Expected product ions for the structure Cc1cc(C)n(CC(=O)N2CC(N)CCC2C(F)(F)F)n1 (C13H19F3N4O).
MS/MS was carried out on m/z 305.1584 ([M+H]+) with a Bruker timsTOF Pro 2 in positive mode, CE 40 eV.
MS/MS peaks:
<pre>
#1 154.0981:0.04 C7H12N3O+
#2 152.0686:0.13 C6H9F3N+
#3 137.0715:0.03 C7H9N2O+
#4 109.0766:1.00 C6H9N2+
#5 82.0655:0.03 C5H8N+
#6 79.0548:0.04
</pre>
